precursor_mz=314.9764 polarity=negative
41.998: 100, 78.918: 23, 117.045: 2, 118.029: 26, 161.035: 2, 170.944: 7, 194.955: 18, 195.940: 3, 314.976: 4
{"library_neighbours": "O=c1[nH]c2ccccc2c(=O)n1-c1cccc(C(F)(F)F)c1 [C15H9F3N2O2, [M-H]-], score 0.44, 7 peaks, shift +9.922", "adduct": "[M-H]-", "formula": "C14H9BrN2O2", "fragments": "78.918 Br-, 41.998 CNO-", "diagnostic_ions": "78.918 = bromide; 41.998 = cyanate", "groups": "benzene ring, pyrimidine, aryl bromide", "smiles": "O=c1[nH]c2ccccc2c(=O)n1-c1ccc(Br)cc1", "instrument": "Orbitrap ID-X", "collision_energy": "NCE 60%"}
